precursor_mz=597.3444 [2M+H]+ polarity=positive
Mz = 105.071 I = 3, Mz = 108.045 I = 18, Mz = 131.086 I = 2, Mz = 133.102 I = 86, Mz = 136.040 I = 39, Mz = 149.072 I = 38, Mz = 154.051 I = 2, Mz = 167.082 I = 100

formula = C18H22N2O2
smiles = c1(C(=O)N(C)C(C)c2ccc(C)cc2C)cc(C)cc(O)n1
instrument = Bruker timsTOF Pro 2
collision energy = 60 eV
ccs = 249.3
